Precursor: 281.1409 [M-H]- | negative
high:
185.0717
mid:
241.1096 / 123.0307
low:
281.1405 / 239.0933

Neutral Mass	282.1481
Formula	C16H18N4O
Rdbe	10
Smiles	C1CC1n1c(C)nnc1NC(=O)c1ccc2c(c1)CCC2
Instrument	Bruker timsTOF Pro 2
Collision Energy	40 eV
Ccs	175.6
